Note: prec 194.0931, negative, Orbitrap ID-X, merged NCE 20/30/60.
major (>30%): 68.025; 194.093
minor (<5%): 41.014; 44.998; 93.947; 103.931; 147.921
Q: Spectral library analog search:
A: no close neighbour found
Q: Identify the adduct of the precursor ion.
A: [M-H]-
Q: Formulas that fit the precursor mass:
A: C9H13N3O2 (-2.1 ppm)
Q: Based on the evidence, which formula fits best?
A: C9H13N3O2
Q: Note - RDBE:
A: 5
Q: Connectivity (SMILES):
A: c1ncnn1C1CCCCC1C(=O)O
